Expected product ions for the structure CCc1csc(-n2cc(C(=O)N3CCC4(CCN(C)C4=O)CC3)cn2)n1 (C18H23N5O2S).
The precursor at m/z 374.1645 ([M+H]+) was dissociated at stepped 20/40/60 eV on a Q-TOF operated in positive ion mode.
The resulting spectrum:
151.0331:111 152.1080:20 154.0442:47 167.1185:59 179.0282:999 195.1136:199 206.0391:780 374.1650:626
Collision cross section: 194.4
